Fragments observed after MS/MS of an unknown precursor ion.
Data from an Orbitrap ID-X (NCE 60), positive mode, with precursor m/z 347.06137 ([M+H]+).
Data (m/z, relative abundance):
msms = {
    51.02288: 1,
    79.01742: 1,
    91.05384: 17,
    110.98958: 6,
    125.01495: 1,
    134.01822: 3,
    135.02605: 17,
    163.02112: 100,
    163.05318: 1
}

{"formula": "C17H15ClN2O2S", "smiles": "O=C(NCc1ccc(Cl)cc1)NCc1ccc(-c2ccsc2)o1"}
